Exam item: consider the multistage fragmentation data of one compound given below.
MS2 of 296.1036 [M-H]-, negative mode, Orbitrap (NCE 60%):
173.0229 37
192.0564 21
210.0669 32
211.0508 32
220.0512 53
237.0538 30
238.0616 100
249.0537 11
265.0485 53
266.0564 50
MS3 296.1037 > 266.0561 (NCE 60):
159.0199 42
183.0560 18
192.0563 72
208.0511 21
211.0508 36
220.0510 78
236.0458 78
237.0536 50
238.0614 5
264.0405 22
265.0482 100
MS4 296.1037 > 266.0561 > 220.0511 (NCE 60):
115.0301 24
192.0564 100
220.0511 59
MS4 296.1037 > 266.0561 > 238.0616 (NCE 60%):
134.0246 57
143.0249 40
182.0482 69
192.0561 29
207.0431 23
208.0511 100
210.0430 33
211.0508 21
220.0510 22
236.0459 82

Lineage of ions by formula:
C16H14N3O3- -(C2H6)-> C14H8N3O3- -(CH2O2)-> C13H6N3O-
C16H14N3O3- -(C2H6)-> C14H8N3O3- -(CO)-> C13H8N3O2-
1. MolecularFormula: C16H15N3O3
2. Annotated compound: JANEX-1
3. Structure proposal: COc1cc2ncnc(Nc3ccc(O)cc3)c2cc1OC
